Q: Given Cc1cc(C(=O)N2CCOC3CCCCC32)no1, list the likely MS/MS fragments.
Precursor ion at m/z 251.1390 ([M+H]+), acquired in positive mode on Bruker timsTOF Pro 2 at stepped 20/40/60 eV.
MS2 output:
153.0663 ... 100%
110.0239 ... 56%
109.0399 ... 30%
251.1397 ... 30%
171.0770 ... 21%
81.0699 ... 15%
79.0539 ... 8%
77.0386 ... 3%
154.0512 ... 3%
CCS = 153.8
